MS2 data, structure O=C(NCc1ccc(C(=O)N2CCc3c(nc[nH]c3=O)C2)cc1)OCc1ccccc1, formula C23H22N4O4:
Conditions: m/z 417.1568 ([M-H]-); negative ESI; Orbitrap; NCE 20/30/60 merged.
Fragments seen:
BEGIN PEAKS
(309.0991;100) <C16H13N4O3->
(148.0511;22) <C7H6N3O->
(417.1571;17) <C23H21N4O4->
(41.9981;13) <CNO->
(121.0402;11) <C6H5N2O->
(281.1038;4) <C15H13N4O2->
(150.0668;3) <C7H8N3O->
(105.0453;3) <C6H5N2->
(254.0932;2) <C14H12N3O2->
(223.0869;2)
(176.0461;2) <C8H6N3O2->
END PEAKS
